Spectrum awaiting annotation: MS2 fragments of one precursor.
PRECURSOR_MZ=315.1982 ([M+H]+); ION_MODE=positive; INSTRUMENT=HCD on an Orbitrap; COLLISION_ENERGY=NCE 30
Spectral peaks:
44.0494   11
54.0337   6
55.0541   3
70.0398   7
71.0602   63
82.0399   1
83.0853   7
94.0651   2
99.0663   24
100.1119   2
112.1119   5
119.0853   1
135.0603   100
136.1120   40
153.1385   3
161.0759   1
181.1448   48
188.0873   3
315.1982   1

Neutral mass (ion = [M+H]+): 315.1982 - 1.0073 = 314.1909 Da.
Got 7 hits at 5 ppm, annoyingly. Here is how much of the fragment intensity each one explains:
C18H23FN4 +0.8 ppm, 100%
C8H21F3N10 +2.1 ppm, 97%
C15H24F2N4O -2.8 ppm, 99%
C18H23FN4 accounts for the largest share of fragment intensity and is selected (+0.8 ppm, RDBE 9).
Here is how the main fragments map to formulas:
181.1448 C9H17N4+, loss of C9H7F
135.0603 C9H8F+, loss of C9H16N4
99.0663 C3H7N4+, loss of C15H17F
83.0853 C6H11+, loss of C12H13FN4
70.0398 C2H4N3+, loss of C16H20FN
54.0337 C3H4N+, loss of C15H20FN3
44.0494 C2H6N+, loss of C16H18FN3
Substructure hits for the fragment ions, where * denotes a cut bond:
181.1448 *n1cc(CNC2CCCCC2)nn1
135.0603 *C1CCc2c(F)cccc21
99.0663 *NCc1cn(*)nn1
83.0853 *C1CCCCC1
We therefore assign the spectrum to Fc1cccc2c1CCC2n1cc(CNC2CCCCC2)nn1, a compound of formula C18H23FN4.
